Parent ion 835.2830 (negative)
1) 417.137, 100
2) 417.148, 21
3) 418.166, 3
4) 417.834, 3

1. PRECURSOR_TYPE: [2M-H]-
2. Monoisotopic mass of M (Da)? 418.1463
3. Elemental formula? C23H22N4O2S
4. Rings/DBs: 15
5. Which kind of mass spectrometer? Bruker timsTOF Pro 2
6. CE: 40 eV
7. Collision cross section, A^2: 293.2
